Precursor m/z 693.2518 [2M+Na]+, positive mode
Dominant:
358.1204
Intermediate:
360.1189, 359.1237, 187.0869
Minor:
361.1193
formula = C16H21N3O3S
smiles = O=C(NCCS(=O)(=O)NCC1CCC1)c1cccc2cc[nH]c12
instrument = Bruker timsTOF Pro 2
collision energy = 60 eV
ccs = 254.4
